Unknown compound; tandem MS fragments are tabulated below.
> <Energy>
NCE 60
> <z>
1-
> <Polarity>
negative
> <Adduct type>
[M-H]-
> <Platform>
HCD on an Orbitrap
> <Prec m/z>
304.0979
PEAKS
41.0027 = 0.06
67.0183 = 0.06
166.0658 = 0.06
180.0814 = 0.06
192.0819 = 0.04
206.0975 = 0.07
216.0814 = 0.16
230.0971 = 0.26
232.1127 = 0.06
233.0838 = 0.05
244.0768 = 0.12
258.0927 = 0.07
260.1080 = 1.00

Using [M-H]-, the arithmetic 304.0979 + 1.0073 gives 305.1052 Da for M.
Searched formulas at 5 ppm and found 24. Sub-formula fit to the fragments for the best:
C19H15NO3 -0.1 ppm, 100%
C10H17FN5O3P -0.4 ppm, 100%
C9H13F2N7O3 +1.3 ppm, 100%
C11H19N3O5S +2.1 ppm, 100%
C13H16N5O2P +3.3 ppm, 94%
Tied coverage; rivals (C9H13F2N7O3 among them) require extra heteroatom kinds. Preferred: C19H15NO3, -0.1 ppm, RDBE 13.
MS2 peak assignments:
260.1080 C18H14NO-, loss of carbon dioxide (CO2)
258.0927 C18H12NO-, loss of formic acid (or H2O + CO) (CH2O2)
244.0768 C17H10NO-, loss of C2H4O2
232.1127 C17H14N-, loss of C2O3
230.0971 C17H12N-, loss of C2H2O3
216.0814 C16H10N-, loss of C3H4O3
206.0975 C15H12N-, loss of C4H2O3
180.0814 C13H10N-, loss of C6H4O3
67.0183 C4H3O-, loss of C15H11NO2
Pretty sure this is O=C(O)c1c2c(nc3ccccc13)C(=Cc1ccco1)CCC2 - formula checks out as C19H15NO3.
